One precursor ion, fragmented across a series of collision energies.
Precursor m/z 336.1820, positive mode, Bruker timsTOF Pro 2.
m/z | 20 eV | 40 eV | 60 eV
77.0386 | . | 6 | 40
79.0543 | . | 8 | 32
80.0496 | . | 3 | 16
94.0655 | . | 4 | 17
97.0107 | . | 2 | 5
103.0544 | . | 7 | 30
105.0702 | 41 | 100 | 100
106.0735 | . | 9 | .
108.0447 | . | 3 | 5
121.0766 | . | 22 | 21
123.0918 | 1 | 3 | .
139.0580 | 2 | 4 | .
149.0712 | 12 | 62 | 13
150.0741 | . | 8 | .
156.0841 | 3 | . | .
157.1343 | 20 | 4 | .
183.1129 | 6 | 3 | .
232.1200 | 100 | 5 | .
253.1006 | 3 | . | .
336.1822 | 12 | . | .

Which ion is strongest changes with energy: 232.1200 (C11H14N5O+) at the low end, 105.0702 (C8H9+) at the high end.
adduct	[M+H]+
fragments	232.1200 C11H14N5O+; 149.0712 C8H9N2O+; 121.0766 C7H9N2+; 105.0702 C8H9+; 103.0544 C8H7+; 80.0496 C5H6N+; 79.0543 C6H7+; 77.0386 C6H5+
formula	C19H21N5O
name	3-cyclopropyl-1-methyl-N-[1-(1-phenylethyl)-1H-pyrazol-4-yl]-1H-pyrazole-4-carboxamide
smiles	CC(c1ccccc1)n1cc(NC(=O)c2cn(C)nc2C2CC2)cn1
